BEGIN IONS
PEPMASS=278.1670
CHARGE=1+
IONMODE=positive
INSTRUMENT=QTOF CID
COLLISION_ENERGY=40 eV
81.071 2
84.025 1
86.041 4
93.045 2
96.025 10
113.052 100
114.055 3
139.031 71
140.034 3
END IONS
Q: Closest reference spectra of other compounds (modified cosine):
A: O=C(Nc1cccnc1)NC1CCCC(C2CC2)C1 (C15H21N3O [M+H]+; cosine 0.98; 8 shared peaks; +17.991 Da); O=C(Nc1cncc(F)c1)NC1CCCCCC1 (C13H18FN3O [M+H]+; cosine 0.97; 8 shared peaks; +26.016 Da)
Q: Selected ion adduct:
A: [M+H]+
Q: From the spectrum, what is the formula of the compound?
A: C15H20FN3O
Q: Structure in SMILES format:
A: O=C(Nc1cncc(F)c1)NC1CCCC(C2CC2)C1
